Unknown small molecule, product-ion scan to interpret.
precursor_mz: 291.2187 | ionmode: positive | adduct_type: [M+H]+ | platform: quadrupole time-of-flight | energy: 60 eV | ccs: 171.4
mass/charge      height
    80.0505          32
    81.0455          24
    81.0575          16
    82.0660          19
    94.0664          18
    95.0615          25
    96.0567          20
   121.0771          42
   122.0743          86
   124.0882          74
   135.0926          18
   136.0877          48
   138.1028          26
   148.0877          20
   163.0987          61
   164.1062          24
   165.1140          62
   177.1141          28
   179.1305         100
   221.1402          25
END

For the [M+H]+ case the neutral comes to 291.2187 - 1.0073 = 290.2114 Da.
Of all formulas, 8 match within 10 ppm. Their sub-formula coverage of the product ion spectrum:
C13H27FN4O2 -1.3 ppm, 28%
C16H26N4O +2.6 ppm, 100%
C14H31N2O2P -3.1 ppm, 52%
C15H30O5 +7.2 ppm, 39%
C9H23FN10 +7.9 ppm, 40%
Taking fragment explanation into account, C16H26N4O ranks highest (+2.6 ppm; RDBE 6).
Product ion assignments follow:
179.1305 C9H15N4+, loss of C7H12O
165.1140 C8H13N4+, loss of C8H14O
163.0987 C8H11N4+, loss of C8H16O
136.0877 C7H10N3+, loss of C9H17NO
124.0882 C6H10N3+, loss of C10H17NO
122.0743 C8H10O+, loss of C8H17N4
121.0771 C7H9N2+, loss of C9H18N2O
Fragments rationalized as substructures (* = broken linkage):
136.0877 *c1nnc(CC)c(CC)n1
Record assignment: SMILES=CCc1nnc(N2CCOCC(C3CCC3)C2)nc1CC; formula=C16H26N4O
